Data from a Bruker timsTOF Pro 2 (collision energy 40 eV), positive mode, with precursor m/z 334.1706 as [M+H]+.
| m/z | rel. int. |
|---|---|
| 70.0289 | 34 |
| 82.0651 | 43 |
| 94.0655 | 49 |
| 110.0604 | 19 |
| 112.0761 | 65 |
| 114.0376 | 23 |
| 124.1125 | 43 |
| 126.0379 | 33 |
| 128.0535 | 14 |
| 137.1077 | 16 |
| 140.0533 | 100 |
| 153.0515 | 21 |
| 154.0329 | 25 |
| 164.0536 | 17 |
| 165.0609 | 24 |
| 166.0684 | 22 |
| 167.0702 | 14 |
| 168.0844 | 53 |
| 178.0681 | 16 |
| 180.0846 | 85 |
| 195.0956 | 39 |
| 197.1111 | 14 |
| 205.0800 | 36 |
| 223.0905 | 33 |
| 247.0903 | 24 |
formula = C16H23N5OS
smiles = C1(c2nc(C)c(C)s2)CCCN(C(=O)c2cn(C(C)C)nn2)C1
